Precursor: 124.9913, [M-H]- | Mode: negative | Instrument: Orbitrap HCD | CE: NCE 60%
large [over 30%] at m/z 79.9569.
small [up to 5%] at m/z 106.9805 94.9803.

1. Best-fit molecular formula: C2H6O4S
2. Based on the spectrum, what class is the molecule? Organosulfonic acids and derivatives
3. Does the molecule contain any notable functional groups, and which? alcohol; sulfonic acid
4. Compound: Isethionic acid
5. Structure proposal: O=S(=O)(O)CCO
